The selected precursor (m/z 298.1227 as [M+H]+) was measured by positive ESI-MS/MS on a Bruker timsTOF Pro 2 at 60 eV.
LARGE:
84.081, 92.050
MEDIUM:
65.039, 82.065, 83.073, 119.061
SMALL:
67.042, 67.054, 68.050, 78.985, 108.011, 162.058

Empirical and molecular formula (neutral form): C13H19N3O3S. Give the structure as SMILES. Cc1cccc(C(=O)NC2CCCN(S(C)(=O)=O)C2)n1.
